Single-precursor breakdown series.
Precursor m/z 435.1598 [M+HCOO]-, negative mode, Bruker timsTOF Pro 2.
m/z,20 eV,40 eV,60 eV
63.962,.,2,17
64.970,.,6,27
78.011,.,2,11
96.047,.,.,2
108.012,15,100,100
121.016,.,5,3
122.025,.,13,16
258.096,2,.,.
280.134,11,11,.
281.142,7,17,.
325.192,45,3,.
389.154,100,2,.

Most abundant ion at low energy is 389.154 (C20H25N2O4S-); at high energy it is 108.012 (C2H6NO2S-).
- For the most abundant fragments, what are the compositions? 389.154 C20H25N2O4S-; 280.134 C18H18NO2-; 122.025 C6H4NO2-; 108.012 C2H6NO2S-; 78.011 C5H2O-; 64.970 HO2S-; 63.962 O2S-
- Identify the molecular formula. C20H26N2O4S
- What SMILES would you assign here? Cc1cccc(C2(NC(=O)c3cc(S(=O)(=O)N(C)C)oc3C)CCCC2)c1
